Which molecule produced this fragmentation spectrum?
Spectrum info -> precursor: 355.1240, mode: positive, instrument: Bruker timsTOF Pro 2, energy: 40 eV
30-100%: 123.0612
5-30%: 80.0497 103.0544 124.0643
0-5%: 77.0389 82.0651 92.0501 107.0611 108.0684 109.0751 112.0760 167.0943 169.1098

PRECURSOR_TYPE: [M+H]+
Molecular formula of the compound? C15H19FN4O3S
Structural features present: methoxy, sulfonamide, benzene ring, pyrrolidine, aryl fluoride
Compound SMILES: COC1CN(S(=O)(=O)Cc2ccc(C)cc2F)CC1c1c[nH]nn1
